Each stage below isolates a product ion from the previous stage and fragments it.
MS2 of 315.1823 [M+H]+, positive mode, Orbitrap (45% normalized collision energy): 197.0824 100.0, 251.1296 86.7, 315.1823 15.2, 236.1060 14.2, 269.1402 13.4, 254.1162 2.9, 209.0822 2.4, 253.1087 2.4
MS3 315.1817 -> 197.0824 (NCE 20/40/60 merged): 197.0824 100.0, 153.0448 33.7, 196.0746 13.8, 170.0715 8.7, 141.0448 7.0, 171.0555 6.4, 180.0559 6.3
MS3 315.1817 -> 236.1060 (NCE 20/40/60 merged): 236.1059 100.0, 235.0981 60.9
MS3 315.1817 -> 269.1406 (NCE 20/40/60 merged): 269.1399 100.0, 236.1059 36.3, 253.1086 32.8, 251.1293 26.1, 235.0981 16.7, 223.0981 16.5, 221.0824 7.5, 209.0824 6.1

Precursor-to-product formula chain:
C17H23N4O2+ -(C6H14O2)-> C11H9N4+
C17H23N4O2+ -(C2H6O)-> C15H17N4O+
Top-ranked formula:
C17H22N4O2
Top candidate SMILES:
CCOCc1nc2c(N)nc3ccccc3c2n1CC(C)(C)O
